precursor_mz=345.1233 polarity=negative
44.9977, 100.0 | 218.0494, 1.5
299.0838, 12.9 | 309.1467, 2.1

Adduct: [M+Cl]-
Candidate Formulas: C12H23FN2O6 (-0.4 ppm), C16H18N6O (-1.0 ppm), C18H21F3O (-1.8 ppm), C13H27O6P (-2.0 ppm); 16 CHNOPSFCl formulas within 5 ppm
Formula: C16H18N6O
Instrument: Orbitrap ID-X
Collision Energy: NCE 15%
